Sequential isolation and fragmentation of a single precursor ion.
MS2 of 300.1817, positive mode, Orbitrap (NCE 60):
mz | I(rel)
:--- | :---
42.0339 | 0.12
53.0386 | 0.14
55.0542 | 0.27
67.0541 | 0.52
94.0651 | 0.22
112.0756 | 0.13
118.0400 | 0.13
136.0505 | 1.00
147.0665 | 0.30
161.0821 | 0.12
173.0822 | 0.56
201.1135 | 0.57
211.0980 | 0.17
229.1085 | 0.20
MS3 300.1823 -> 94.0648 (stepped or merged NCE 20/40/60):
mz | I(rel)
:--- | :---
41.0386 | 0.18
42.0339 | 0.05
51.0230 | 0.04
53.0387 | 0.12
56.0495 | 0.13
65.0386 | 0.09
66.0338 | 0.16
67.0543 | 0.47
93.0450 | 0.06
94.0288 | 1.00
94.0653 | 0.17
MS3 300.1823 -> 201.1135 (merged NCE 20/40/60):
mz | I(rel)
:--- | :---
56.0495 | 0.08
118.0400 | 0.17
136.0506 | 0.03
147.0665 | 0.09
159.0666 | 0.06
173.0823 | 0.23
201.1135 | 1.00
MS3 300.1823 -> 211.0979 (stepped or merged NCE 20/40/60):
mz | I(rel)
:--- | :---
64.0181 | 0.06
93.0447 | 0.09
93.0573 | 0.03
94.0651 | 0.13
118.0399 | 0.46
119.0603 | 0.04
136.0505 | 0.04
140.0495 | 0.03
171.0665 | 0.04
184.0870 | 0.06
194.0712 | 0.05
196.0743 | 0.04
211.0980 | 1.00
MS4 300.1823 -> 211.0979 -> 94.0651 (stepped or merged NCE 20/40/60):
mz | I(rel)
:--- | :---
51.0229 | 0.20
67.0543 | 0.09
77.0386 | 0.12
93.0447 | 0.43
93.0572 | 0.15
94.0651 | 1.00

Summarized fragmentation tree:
C16H22N5O+ -(C10H14N4O)-> C6H8N+
C16H22N5O+ -(C5H9NO)-> C11H13N4+
C16H22N5O+ -(C4H11NO)-> C12H11N4+ -(C6H3N3)-> C6H8N+
Adduct: [M+H]+
Formula: C16H21N5O
Smiles: C1CC1CNC(=O)C1CCCN(c2ncnc3[nH]ccc23)C1
